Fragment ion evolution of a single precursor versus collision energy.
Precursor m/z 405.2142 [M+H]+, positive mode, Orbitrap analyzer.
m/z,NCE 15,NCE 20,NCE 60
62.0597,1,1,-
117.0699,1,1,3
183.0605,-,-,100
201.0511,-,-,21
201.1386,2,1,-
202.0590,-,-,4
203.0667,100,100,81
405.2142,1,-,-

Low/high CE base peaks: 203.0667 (C13H9F2+) / 183.0605 (C13H8F+).
Suggest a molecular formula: C26H26F2N2. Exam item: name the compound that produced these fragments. flunarizine. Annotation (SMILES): Fc1ccc(C(c2ccc(F)cc2)N2CCN(CC=Cc3ccccc3)CC2)cc1.
